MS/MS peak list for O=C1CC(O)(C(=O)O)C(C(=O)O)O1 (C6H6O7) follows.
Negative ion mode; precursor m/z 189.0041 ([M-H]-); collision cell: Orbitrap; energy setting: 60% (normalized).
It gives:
# major [over 30%]
41.0027 [C2HO-],55.0183 [C3H3O-],57.0340 [C3H5O-],73.0288,83.0131,99.0081
# moderate [5 to 30%]
43.0184 [C2H3O-],59.0132 [C2H3O2-],71.0132 [C3H3O2-],75.0080,127.0030 [C5H3O4-]
